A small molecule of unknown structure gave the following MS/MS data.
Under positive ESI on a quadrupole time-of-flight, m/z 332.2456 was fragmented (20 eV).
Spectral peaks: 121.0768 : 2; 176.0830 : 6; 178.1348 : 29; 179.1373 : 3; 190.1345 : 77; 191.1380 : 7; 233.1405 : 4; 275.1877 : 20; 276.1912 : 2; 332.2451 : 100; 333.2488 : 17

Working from [M+H]+: M = 332.2456 - 1.0073 = 331.2383 Da.
10 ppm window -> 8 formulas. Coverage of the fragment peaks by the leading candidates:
C16H34N3O2P -1.6 ppm, 14%
C18H29N5O +3.4 ppm, 82%
C18H37NS2 +4.8 ppm, 14%
C13H29F4N5 +7.3 ppm, 16%
C17H33NO5 +7.4 ppm, 14%
Annotation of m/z 176.0830 as C9H10N3O+ requires C18H29N5O; C13H29F4N5 cannot supply it.
Fragment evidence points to C18H29N5O; deviation +3.4 ppm, 7 rings plus double bonds.
Interpretation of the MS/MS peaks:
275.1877 C15H23N4O+, loss of C3H7N
233.1405 C12H17N4O+, loss of C6H13N
190.1345 C11H16N3+, loss of C7H14N2O
178.1348 C10H16N3+, loss of C8H14N2O
176.0830 C9H10N3O+, loss of C9H20N2
The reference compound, CN1CCN(c2ccc(CNC(=O)NC3CCCCC3)cn2)CC1, has the formula C18H29N5O.
